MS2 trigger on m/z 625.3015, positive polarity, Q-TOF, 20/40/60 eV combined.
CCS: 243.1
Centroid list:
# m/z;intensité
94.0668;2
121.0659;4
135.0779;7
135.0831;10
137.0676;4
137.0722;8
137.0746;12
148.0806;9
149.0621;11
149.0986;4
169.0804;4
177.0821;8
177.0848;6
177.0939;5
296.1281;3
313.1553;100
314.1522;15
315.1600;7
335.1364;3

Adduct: [2M+H]+
Precursor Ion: C36H41N4O6+
Formula: C18H20N2O3
Rdbe: 10
Smiles: CCOc1ccccc1CCC(=O)Nc1cccc(C(N)=O)c1
